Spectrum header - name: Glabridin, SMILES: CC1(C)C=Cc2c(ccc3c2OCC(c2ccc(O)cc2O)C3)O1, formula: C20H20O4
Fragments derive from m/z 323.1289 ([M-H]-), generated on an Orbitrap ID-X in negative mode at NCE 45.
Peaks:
79.0551 5
91.0550 13
107.0500 23
108.0215 7
109.0293 34
121.0293 18
133.0293 5
135.0450 100
147.0449 10
175.0762 23
185.0604 5
187.0761 19
201.0916 95
213.0917 11
214.0995 6
323.1273 5
